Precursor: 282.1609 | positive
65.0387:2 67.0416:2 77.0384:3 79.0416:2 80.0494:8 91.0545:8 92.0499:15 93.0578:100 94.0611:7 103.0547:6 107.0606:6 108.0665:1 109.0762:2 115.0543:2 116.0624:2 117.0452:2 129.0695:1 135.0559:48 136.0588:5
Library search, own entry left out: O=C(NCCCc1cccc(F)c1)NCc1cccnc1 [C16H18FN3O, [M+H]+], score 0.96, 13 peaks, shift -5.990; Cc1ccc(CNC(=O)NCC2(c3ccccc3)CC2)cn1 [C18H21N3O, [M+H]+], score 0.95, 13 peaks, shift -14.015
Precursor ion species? [M+H]+
What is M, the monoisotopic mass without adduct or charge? 281.1528
Neutral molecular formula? C17H19N3O
Annotate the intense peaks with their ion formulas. 135.0559 C7H7N2O+; 107.0606 C6H7N2+; 103.0547 C8H7+; 93.0578 C6H7N+; 92.0499 C6H6N+; 91.0545 C7H7+; 80.0494 C5H6N+
Structure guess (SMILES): O=C(NCc1cccnc1)NCC1(c2ccccc2)CC1
What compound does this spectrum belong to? 3-[(1-phenylcyclopropyl)methyl]-1-[(pyridin-3-yl)methyl]urea
Instrument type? Bruker timsTOF Pro 2
CE: 60 eV
CCS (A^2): 163.6
